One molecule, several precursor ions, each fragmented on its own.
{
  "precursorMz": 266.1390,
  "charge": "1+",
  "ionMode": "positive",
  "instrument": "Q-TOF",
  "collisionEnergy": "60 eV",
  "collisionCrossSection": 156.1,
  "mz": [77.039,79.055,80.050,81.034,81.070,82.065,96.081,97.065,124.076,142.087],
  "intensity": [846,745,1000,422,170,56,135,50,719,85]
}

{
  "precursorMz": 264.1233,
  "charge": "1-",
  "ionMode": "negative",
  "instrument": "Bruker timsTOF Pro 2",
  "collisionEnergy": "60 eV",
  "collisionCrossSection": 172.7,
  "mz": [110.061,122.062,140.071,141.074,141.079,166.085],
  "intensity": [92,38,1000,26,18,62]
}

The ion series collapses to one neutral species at 265.1317 from 266.1390 as [M+H]+; 265.1306 from 264.1233 as [M-H]-.
1. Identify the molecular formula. C14H19NO4
2. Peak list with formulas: from the [M+H]+ precursor, 124.076 C7H10NO+, 81.034 C5H5O+, 80.050 C5H6N+, 79.055 C6H7+, 77.039 C6H5+
3. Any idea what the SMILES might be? O=C(O)C1CC2CCC1N2C(=O)C1CC2CCC1O2
